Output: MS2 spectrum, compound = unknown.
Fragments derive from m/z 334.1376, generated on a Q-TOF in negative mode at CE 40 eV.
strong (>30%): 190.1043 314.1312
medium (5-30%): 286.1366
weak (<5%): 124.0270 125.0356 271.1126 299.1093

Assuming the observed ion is [M-H]-, M is 334.1376 + 1.0073 = 335.1449 Da.
formula_candidates=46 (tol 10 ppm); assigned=C17H19F2N3O2; error=+1.0 ppm; rdbe=9
Formulas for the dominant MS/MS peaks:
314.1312 C17H17FN3O2-, loss of hydrogen fluoride (FH)
299.1093 C16H14FN3O2-, loss of CH4F
286.1366 C16H17FN3O-, loss of CHFO
190.1043 C12H13FN-, loss of C5H5FN2O2
Formula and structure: C17H19F2N3O2; Cn1nc(C(=O)NCC2(c3c(F)cccc3F)CCCC2)cc1O
